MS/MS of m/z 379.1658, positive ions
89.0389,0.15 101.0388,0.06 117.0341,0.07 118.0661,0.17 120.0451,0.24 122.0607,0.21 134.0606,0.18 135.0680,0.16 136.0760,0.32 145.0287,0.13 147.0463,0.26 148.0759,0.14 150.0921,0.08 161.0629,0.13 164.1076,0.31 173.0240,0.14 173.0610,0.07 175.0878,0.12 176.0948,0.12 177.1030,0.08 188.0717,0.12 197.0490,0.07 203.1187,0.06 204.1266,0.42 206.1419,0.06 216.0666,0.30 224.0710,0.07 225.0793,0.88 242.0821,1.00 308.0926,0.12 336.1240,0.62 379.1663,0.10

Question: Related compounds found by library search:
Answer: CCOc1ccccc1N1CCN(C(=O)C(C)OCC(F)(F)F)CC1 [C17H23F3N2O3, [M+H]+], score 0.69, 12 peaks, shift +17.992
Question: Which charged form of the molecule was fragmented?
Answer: [M+H]+
Question: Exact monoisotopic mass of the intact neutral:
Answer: 378.1580
Question: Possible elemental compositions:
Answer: C11H27FN4O7S (+0.2 ppm), C22H22N2O4 (+1.5 ppm), C25H21F3 (-2.7 ppm); 103 CHNOPSFCl formulas within 10 ppm
Question: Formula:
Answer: C22H22N2O4
Question: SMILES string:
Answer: CCOc1ccccc1N1CCN(C(=O)c2cc(=O)c3ccccc3o2)CC1
Question: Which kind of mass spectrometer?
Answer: Bruker timsTOF Pro 2
Question: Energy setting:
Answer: 40 eV
Question: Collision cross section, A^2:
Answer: 198.0
